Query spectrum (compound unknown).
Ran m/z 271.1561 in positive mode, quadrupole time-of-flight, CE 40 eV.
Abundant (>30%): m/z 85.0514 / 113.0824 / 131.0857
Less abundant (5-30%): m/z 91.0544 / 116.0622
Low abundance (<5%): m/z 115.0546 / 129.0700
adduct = [M+H]+
formula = C15H18N4O
smiles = CCn1cnnc1NC(=O)Cc1ccc2c(c1)CCC2
